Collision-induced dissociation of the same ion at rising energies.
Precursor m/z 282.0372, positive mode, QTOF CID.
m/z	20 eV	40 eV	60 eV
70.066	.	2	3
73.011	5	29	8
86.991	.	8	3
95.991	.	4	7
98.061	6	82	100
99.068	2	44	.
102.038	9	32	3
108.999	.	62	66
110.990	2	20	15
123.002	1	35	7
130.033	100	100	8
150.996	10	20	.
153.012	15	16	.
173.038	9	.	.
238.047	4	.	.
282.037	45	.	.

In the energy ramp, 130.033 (C5H8NOS+) starts as the base peak and 98.061 (C5H8NO+) ends as it.
1. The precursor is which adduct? [M+H]+
2. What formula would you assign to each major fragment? 153.012 C6H5N2OS+, 150.996 C6H3N2OS+, 130.033 C5H8NOS+, 123.002 C5H3N2S+, 110.990 C5H3OS+, 102.038 C4H8NS+, 99.068 C5H9NO+, 98.061 C5H8NO+
3. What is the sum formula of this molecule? C11H11N3O2S2
4. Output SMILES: CN1CCC(Sc2nnc(-c3cccs3)o2)C1=O
